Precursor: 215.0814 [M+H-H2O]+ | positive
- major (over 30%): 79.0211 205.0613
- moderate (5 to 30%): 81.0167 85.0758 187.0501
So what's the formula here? C12H12N2O3
Give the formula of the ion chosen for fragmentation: C12H11N2O2+
Identify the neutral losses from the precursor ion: C2H4 (ethylene) to 187.0501
Output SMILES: c1cc(C)nc2c1c(=O)c(C(=O)O)cn2CC
Molecule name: nalidixic acid
Isolated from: Phaseolus vulgaris
MS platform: Orbitrap ID-X
Collision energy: NCE 20
